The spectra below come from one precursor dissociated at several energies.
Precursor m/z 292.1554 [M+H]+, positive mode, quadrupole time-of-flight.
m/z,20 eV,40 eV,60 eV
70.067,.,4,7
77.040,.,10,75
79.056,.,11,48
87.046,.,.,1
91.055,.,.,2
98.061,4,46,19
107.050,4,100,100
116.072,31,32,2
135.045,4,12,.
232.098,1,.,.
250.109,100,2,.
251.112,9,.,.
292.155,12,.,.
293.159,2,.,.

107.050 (C7H7O+) becomes the base peak at high energy, while 250.109 (C13H16NO4+) holds that role at low energy.
Exercise: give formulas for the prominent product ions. 250.109 C13H16NO4+, 135.045 C8H7O2+, 116.072 C5H10NO2+, 107.050 C7H7O+, 98.061 C5H8NO+, 79.056 C6H7+, 77.040 C6H5+. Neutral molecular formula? C16H21NO4. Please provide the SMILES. CC(C)Oc1ccccc1CC(=O)N1CCC(C(=O)O)C1.
